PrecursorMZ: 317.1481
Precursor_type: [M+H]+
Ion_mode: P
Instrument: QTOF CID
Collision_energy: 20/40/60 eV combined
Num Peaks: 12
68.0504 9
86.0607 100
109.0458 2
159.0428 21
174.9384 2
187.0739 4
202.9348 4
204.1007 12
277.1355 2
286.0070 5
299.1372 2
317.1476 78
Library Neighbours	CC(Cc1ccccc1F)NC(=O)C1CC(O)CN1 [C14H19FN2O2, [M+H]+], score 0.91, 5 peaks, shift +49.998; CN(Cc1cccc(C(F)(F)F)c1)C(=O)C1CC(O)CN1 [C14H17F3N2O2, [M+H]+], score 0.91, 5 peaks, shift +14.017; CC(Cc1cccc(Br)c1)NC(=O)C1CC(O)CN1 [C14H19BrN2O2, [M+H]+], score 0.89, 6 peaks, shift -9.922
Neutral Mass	316.1399
Candidate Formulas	C15H19F3N2O2 (+3.0 ppm), C17H26ClFS (-6.2 ppm), C12H26ClFN2O2S (+6.5 ppm), C12H20N4O6 (+8.0 ppm), C13H27F2O2PS (-9.2 ppm); 43 CHNOPSFCl formulas within 10 ppm
Formula	C15H19F3N2O2
Fragments	187.0739 C10H10F3+, 159.0428 C8H6F3+, 86.0607 C4H8NO+, 68.0504 C4H6N+
Groups	amide, alcohol, secondary amine, benzene ring, pyrrolidine, trifluoromethyl
Smiles	CC(Cc1ccc(C(F)(F)F)cc1)NC(=O)C1CC(O)CN1
Name	4-hydroxy-N-{1-[4-(trifluoromethyl)phenyl]propan-2-yl}pyrrolidine-2-carboxamide
